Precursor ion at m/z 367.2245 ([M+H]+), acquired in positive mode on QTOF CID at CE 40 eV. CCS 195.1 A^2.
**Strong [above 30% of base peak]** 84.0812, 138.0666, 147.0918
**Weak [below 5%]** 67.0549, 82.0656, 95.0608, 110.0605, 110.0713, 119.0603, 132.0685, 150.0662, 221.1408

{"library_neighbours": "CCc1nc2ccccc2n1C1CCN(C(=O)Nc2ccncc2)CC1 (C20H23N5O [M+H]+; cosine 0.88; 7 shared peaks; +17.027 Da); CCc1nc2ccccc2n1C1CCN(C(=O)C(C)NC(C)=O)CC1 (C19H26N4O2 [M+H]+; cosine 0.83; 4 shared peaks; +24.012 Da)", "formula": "C20H26N6O", "fragments": "221.1408 C11H17N4O+, 147.0918 C9H11N2+, 138.0666 C6H8N3O+, 132.0685 C8H8N2+, 110.0605 C6H8NO+, 84.0812 C5H10N+, 82.0656 C5H8N+", "smiles": "CCc1nc2ccccc2n1C1CCN(C(=O)Nc2cn(C)nc2C)CC1"}
